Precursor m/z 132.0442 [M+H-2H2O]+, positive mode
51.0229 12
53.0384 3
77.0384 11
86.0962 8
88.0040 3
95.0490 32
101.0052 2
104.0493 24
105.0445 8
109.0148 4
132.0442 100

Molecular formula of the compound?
C8H9NO3
Q: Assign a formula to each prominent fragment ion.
104.0493 C7H6N+
Which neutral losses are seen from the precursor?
CO (carbon monoxide) to 104.0493
Report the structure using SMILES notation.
Cc1onc(C2CC2)c1C(=O)O
Compound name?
3-cyclopropyl-5-methyl-1,2-oxazole-4-carboxylic acid
Instrument:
Orbitrap ID-X, MSn scans merged into one pseudo-MS2
CE:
NCE 20/40/45/60 merged
